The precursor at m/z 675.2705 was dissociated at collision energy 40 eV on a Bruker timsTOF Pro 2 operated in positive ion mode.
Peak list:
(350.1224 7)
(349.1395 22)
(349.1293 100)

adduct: [2M+Na]+
formula: C14H22N4O3S
